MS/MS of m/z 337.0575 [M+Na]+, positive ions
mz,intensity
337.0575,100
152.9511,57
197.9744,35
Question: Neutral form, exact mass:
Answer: 314.0683
Question: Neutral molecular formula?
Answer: C14H11ClN6O
Question: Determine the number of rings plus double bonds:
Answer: 12
Question: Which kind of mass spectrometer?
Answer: Orbitrap ID-X
Question: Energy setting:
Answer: 30% (normalized)
